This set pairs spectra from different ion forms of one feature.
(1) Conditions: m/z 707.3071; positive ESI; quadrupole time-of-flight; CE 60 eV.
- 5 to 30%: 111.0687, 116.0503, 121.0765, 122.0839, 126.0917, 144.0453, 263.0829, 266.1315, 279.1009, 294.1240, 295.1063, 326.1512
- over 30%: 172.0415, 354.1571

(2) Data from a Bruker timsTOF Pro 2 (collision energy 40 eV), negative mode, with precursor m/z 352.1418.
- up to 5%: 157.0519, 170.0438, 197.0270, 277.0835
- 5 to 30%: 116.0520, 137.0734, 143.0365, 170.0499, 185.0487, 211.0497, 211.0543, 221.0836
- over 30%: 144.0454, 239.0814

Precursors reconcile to 353.1499 from 707.3071 as [2M+H]+; 353.1491 from 352.1418 as [M-H]-.
Q: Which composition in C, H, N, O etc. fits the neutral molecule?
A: C18H19N5O3
Q: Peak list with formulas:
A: from the [M-H]- precursor, 239.0814 C14H11N2O2-, 211.0497 C12H7N2O2-, 144.0454 C9H6NO-, 137.0734 C7H9N2O-, 116.0520 C8H6N-
Q: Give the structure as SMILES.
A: COC1CN(C(=O)c2cc(O)nc3ccccc23)CC1c1cn(C)nn1
